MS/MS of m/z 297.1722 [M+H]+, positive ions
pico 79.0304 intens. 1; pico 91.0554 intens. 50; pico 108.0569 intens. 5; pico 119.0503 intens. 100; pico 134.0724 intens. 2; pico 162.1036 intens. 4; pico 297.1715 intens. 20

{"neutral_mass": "296.1637", "formula": "C17H20N4O", "precursor_ion": "C17H21N4O+", "smiles": "Cc1ccccc1C(=O)NC1CCN(c2cnccn2)CC1", "name": "2-methyl-N-[1-(pyrazin-2-yl)piperidin-4-yl]benzamide", "instrument": "Bruker timsTOF Pro 2", "collision_energy": "20/40/60 eV combined", "ccs": "170.5"}
